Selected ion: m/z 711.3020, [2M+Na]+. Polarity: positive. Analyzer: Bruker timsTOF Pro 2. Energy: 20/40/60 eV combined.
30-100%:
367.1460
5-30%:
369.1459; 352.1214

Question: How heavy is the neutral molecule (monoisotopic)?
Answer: 344.1558
Question: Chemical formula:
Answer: C19H24N2O2S
